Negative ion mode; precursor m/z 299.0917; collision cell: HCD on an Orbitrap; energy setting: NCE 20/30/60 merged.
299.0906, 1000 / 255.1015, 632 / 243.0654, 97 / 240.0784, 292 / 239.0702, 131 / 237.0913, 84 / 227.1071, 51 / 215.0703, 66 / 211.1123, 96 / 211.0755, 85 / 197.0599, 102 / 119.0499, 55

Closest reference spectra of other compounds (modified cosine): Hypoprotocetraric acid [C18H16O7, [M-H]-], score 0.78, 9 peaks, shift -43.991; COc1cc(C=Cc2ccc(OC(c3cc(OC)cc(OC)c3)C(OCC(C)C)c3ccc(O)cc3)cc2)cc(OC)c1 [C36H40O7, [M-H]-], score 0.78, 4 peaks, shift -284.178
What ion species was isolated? [M-H]-
Monoisotopic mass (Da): 300.0998
What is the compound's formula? C17H16O5
Major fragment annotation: 255.1015 C16H15O3-; 240.0784 C15H12O3-; 239.0702 C15H11O3-
What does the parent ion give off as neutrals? CO2 (carbon dioxide) to 255.1015
Annotated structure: Cc1cc(O)c(C)c2c1Oc1c(C)c(O)cc(C)c1C(=O)O2
